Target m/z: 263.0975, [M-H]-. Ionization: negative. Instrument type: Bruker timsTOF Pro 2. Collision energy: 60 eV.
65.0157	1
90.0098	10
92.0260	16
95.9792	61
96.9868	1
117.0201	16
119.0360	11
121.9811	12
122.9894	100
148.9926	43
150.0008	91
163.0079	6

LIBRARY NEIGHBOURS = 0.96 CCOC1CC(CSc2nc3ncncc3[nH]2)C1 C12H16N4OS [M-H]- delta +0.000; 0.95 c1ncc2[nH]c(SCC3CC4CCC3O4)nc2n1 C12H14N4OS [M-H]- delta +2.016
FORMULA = C12H16N4OS
SMILES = c1(SCC2(COC)CCC2)nc2ncncc2[nH]1
